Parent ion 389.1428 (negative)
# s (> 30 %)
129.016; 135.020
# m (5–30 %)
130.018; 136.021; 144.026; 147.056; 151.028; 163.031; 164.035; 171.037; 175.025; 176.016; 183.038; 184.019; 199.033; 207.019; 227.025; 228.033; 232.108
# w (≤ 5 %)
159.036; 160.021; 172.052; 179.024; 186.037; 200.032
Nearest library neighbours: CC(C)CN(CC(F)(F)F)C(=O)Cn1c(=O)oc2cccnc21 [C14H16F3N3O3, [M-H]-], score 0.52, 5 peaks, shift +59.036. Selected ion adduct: [M-H]-. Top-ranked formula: C19H20F2N4O3. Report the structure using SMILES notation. O=C(Nc1ccc(Oc2cccc(F)c2F)nc1)N1CCN2CCOCC2C1. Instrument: Bruker timsTOF Pro 2. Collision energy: 60 eV. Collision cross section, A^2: 209.6.
